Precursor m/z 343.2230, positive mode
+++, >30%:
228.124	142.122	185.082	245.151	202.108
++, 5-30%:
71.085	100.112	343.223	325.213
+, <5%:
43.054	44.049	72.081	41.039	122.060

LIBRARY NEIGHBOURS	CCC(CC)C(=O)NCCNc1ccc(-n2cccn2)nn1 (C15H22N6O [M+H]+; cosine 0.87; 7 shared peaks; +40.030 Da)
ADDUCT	[M+H]+
FORMULA	C18H26N6O
FRAGMENTS	325.213 C18H25N6+; 245.151 C12H17N6+; 228.124 C12H14N5+; 202.108 C10H12N5+; 185.082 C10H9N4+; 142.122 C8H16NO+; 100.112 C6H14N+; 71.085 C5H11+
SMILES	CCC(CC)C(=O)NCCNc1ccc(Nc2cccc(C)n2)nn1
INSTRUMENT	Orbitrap ID-X
COLLISION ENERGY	NCE 45%
